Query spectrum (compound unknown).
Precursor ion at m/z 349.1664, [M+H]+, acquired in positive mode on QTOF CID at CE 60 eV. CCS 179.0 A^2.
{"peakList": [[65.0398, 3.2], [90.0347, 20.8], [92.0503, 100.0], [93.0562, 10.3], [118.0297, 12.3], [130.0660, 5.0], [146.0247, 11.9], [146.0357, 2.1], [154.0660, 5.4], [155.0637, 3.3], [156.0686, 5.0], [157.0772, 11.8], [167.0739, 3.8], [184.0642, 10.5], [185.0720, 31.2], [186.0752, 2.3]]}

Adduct [M+H]+ -> M = 349.1664 - 1.0073 = 348.1591 Da
62 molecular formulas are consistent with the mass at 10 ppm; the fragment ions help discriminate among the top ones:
C20H20N4O2 +1.4 ppm, 90%
C17H21FN4O3 -1.9 ppm, 91%
C18H25N2O3P -3.3 ppm, 89%
C19H25ClN2O2 -3.8 ppm, 89%
Tied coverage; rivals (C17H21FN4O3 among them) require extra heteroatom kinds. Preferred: C20H20N4O2, +1.4 ppm, RDBE 13.
Annotated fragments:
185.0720 C11H9N2O+, loss of C9H12N2O
184.0642 C11H8N2O+, loss of C9H13N2O
157.0772 C10H9N2+, loss of C10H12N2O2
146.0247 C8H4NO2+, loss of C12H17N3
118.0297 C7H4NO+, loss of C13H17N3O
92.0503 C6H6N+, loss of C14H15N3O2
90.0347 C6H4N+, loss of C14H17N3O2
Structure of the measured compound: N-[3-(ethylcarbamoyl)phenyl]-1-[(pyridin-3-yl)methyl]-1H-pyrrole-2-carboxamide, C20H20N4O2, CCNC(=O)c1cccc(NC(=O)c2cccn2Cc2cccnc2)c1.
